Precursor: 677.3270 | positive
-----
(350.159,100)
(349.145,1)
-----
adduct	[2M+Na]+
formula	C17H21N5O2
instrument	Bruker timsTOF Pro 2
collision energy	stepped 20/40/60 eV
ccs	254.5
